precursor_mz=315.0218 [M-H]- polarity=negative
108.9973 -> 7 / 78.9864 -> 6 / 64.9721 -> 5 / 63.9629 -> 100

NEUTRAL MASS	316.0285
FORMULA	C12H13ClN2O4S
FRAGMENTS	108.9973 C2H5O3S-, 78.9864 CH3O2S-, 63.9629 O2S-
SMILES	CC(c1nc(-c2ccc(Cl)cc2)no1)S(=O)(=O)CCO
INSTRUMENT	Bruker timsTOF Pro 2
COLLISION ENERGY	60 eV
CCS	169.4
